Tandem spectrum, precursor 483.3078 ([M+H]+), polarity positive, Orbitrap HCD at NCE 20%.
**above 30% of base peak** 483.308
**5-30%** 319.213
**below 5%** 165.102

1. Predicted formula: C26H38N6O3
2. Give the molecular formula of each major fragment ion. 319.213 C17H27N4O2+; 165.102 C9H13N2O+
3. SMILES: NC(=O)C(Cc1ccccc1)NC(=O)C(CCCN=C(N)N)NC(=O)C12CC3CC(CC(C3)C1)C2
